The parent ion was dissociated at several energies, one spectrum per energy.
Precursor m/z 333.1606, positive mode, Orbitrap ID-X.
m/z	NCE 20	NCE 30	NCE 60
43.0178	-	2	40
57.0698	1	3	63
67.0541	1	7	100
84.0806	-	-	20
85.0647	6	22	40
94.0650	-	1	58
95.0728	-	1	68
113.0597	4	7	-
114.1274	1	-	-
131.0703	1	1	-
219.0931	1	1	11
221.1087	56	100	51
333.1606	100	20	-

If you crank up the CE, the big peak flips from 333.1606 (C18H22FN2O3+) to 67.0541 (C5H7+).
How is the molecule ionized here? [M+H]+
Identify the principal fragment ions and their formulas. 221.1087 C12H14FN2O+, 219.0931 C12H12FN2O+, 95.0728 C6H9N+, 94.0650 C6H8N+, 85.0647 C5H9O+, 84.0806 C5H10N+, 67.0541 C5H7+, 57.0698 C4H9+
Empirical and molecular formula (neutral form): C18H21FN2O3
Inferred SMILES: O=C(C1CCCOC1)N1CCC(c2noc3cc(F)ccc23)CC1
Identity: 6-fluoro-3-[1-(oxane-3-carbonyl)piperidin-4-yl]-1,2-benzoxazole
